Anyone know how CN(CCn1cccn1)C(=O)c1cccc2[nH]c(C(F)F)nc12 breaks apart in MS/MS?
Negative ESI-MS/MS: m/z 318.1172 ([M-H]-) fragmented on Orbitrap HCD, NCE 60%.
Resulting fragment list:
67.0296:100 127.0296:5 166.0342:2 167.0611:3 204.0565:3 230.0731:5
